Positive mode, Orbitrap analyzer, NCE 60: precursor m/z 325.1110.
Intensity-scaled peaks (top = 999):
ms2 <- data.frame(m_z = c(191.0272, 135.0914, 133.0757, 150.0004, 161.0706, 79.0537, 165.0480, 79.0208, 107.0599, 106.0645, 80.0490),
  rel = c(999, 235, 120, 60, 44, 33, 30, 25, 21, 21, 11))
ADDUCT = [M+H]+
NEUTRAL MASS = 324.1045
FORMULA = C17H16N4OS
RDBE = 12
GROUPS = amide, benzene ring, thiazole, pyrimidine
SMILES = c1(C(=O)Nc2ccc3sc(C)nc3c2)ncnc2c1CCCC2
NAME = N-(2-Methyl-1,3-benzothiazol-5-yl)-5,6,7,8-tetrahydroquinazoline-4-carboxamide
